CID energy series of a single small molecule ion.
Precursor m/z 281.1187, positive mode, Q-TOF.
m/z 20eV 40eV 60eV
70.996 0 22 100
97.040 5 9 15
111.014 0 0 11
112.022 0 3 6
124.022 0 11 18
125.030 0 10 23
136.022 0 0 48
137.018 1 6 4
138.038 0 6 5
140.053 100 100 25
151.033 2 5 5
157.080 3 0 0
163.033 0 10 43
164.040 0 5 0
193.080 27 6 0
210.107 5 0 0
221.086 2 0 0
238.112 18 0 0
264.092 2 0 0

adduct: [M+H]+
formula: C11H16N6OS
smiles: CCCc1nc(Cn2cc(CNC(N)=O)nn2)cs1
